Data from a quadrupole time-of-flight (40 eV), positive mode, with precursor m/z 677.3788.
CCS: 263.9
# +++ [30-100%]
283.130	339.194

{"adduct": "[2M+H]+", "neutral_mass": "338.1855", "formula": "C18H22N6O", "fragments": "339.194 C18H23N6O+, 283.130 C14H15N6O+", "name": "1-tert-butyl-5-methyl-N-[3-(4-methyl-4H-1,2,4-triazol-3-yl)phenyl]-1H-pyrazole-4-carboxamide", "smiles": "Cc1c(C(=O)Nc2cccc(-c3nncn3C)c2)cnn1C(C)(C)C"}
